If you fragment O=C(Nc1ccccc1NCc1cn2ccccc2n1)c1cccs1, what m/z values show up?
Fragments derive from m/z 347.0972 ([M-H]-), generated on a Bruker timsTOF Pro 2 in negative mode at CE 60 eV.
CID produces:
质荷比,相对强度
82.9966,0.94
117.0457,0.07
132.0331,1.00
133.0401,0.61
